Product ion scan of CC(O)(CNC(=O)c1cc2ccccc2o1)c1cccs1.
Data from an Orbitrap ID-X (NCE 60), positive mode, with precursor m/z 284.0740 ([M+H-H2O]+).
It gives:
89.0381 (313)
110.9895 (86)
145.0280 (1000)
